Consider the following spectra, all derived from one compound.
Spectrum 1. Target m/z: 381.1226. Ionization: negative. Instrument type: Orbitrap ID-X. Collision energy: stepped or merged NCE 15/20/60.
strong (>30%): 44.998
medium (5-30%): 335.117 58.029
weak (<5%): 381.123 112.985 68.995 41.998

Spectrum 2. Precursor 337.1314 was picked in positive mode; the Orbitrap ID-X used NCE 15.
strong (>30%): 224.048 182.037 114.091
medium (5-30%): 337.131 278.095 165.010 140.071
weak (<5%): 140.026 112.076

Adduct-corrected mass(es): 336.1244 from 381.1226 as [M+HCOO]-; 336.1241 from 337.1314 as [M+H]+.
1. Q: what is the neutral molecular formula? C17H21ClN2O3
2. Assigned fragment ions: from the [M+H]+ precursor, 224.048 C11H11ClNO2+; 182.037 C9H9ClNO+; 165.010 C9H6ClO+; 140.071 C7H10NO2+; 114.091 C6H12NO+
3. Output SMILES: CC(=O)NC(CC(=O)N1CCOCC12CC2)c1ccc(Cl)cc1
